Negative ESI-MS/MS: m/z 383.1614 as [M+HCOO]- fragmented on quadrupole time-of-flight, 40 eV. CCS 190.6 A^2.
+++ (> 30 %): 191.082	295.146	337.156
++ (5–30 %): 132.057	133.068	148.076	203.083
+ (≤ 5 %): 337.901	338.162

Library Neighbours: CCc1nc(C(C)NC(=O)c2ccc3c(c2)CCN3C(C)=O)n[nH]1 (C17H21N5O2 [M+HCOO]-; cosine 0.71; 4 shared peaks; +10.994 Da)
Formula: C20H22N2O3
Precursor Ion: C21H23N2O5-
Smiles: CC(=O)NCc1cccc(C(=O)NCCc2ccc3c(c2)CCO3)c1
